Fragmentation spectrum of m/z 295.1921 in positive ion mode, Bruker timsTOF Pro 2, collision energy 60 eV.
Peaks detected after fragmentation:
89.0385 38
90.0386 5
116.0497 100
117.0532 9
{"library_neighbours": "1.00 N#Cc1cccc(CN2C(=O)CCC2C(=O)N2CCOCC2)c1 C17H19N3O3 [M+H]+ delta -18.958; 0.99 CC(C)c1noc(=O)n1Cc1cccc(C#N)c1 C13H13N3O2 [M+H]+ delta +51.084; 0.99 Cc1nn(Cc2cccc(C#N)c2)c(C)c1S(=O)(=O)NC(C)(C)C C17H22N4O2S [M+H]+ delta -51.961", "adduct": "[M+H]+", "neutral_mass": "294.1844", "candidate_formulas": "C18H22N4 (+1.3 ppm), C10H26N6O2S (+3.5 ppm), C12H24F2N4O2 (-6.5 ppm), C15H28F2OS (+6.6 ppm), C14H28ClFN2O (-8.8 ppm); 15 CHNOPSFCl formulas within 10 ppm", "formula": "C18H22N4", "fragments": "116.0497 C8H6N+, 89.0385 C7H5+", "rdbe": "10", "name": "3-({2-[(3,5-dimethyl-1H-pyrazol-1-yl)methyl]pyrrolidin-1-yl}methyl)benzonitrile", "smiles": "Cc1cc(C)n(CC2CCCN2Cc2cccc(C#N)c2)n1"}
